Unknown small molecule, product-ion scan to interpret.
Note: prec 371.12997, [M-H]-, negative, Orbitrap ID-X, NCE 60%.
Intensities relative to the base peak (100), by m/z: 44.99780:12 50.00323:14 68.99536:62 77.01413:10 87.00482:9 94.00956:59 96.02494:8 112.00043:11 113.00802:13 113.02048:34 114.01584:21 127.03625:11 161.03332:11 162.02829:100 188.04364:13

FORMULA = C17H17F5N4
CLASS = Piperidines / Benzylpiperidines
SMILES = Fc1ccc(CN2CCC(Nc3ccc(C(F)(F)F)nn3)CC2)cc1F
